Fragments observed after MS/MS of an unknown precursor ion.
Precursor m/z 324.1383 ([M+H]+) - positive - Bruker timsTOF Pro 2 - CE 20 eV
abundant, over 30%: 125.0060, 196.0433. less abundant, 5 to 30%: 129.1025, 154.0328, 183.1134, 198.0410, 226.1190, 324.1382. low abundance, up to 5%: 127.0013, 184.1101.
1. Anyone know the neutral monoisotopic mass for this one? 323.1304
2. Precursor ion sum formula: C15H22N3O3S+
3. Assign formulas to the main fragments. 196.0433 C9H10NO2S+; 129.1025 C6H13N2O+; 125.0060 C6H5OS+
4. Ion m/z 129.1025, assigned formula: C6H13N2O+
5. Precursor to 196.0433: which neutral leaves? C6H12N2O
6. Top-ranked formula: C15H21N3O3S
7. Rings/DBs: 7
8. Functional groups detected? amide, piperazine, thiophene
9. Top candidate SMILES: C1CN(C(C)=O)CCN1C(=O)CCNC(=O)c1sccc1C
